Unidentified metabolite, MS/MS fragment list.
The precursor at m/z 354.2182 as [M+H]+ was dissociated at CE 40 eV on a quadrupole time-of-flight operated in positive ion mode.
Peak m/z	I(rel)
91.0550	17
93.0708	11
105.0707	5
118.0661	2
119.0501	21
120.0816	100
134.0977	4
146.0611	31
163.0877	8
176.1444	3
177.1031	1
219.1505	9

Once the [M+H]+ adduct is accounted for, M = 354.2182 - 1.0073 = 353.2109 Da.
Mass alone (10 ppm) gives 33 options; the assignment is C21H27N3O2, error +1.7 ppm, RDBE 10.
Given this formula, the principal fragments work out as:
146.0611 C9H8NO+, loss of C12H20N2O
120.0816 C8H10N+, loss of C13H18N2O2
119.0501 C8H7O+, loss of C13H21N3O
93.0708 C7H9+, loss of C14H19N3O2
91.0550 C7H7+, loss of C14H21N3O2; benzyl/tropylium
Fragment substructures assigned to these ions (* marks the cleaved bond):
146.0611 *Cc1ccccc1CNC(*)=O
119.0501 *C1COc2ccccc21
The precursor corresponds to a C21H27N3O2 species with structure CC(C)N(C)Cc1ccccc1CNC(=O)NC1COc2ccccc21.
Closely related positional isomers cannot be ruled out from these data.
